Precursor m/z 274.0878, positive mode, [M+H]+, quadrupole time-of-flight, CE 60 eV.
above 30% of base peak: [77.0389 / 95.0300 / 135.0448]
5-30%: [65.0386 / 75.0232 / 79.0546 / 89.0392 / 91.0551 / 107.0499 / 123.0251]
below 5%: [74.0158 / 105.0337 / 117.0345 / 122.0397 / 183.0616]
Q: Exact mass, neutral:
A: 273.0801
Q: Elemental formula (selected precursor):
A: C15H13FNO3+
Q: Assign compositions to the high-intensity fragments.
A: 123.0251 C7H4FO+, 95.0300 C6H4F+, 79.0546 C6H7+, 77.0389 C6H5+, 75.0232 C6H3+
Q: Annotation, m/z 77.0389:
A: C6H5+
Q: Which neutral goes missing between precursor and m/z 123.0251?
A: C8H9NO2
Q: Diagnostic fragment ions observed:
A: 77.0389 = phenyl
Q: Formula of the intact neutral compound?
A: C15H12FNO3
Q: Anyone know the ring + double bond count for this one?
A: 10
Q: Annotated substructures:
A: carboxylic acid, amide, benzene ring, aryl fluoride
Q: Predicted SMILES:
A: O=C(O)c1cccc(CNC(=O)c2cccc(F)c2)c1
Q: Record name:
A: 3-{[(3-fluorophenyl)formamido]methyl}benzoic acid
